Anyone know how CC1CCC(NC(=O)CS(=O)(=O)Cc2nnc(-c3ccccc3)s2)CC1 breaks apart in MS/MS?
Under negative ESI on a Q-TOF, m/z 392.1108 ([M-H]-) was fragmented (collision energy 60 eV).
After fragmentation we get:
|mz|Relative intensity|ion|
|-----|-----|-----|
|102.9730|49|C2HNO2S-|
|117.9973|23|C3H4NO2S-|
|135.0147|63||
|135.0271|57||
|157.0119|29||
|159.0272|290||
|160.0354|999||
|175.0336|261|C9H7N2S-|
CCS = 190.4
